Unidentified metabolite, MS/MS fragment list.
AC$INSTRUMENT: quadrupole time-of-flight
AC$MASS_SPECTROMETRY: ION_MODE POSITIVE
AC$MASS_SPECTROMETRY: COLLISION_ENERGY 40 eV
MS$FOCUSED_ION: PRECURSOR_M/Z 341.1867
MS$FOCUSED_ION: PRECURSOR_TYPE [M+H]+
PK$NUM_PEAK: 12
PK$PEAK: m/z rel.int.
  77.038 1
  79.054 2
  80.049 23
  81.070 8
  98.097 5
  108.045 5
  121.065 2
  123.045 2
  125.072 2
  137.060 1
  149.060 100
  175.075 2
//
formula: C20H24N2O3
smiles: O=C(Cc1ccc[nH]1)NCC1(c2ccc3c(c2)OCCO3)CCCC1
name: N-{[1-(2,3-dihydro-1,4-benzodioxin-6-yl)cyclopentyl]methyl}-2-(1H-pyrrol-2-yl)acetamide
